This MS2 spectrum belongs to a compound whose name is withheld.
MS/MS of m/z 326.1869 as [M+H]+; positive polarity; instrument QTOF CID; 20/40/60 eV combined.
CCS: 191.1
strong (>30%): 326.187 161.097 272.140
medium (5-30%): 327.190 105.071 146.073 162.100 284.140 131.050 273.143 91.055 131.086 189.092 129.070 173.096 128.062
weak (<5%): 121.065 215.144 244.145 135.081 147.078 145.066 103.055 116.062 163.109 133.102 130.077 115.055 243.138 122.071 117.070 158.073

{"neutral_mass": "325.1790", "precursor_ion": "C19H24N3O2+", "formula": "C19H23N3O2", "rdbe": "10", "groups": "amide; methoxy; benzene ring; pyrazole", "smiles": "COc1cc(C2(C(=O)Nc3cnn(CC4CC4)c3)CC2)ccc1C"}
